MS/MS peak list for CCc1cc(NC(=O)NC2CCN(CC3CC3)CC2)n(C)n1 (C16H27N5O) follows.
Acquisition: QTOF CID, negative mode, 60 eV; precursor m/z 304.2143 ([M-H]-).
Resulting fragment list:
strong (>30%): 109.0655
medium (5-30%): 124.0902 94.0410 122.0725
weak (<5%): 107.0490
Collision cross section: 191.5
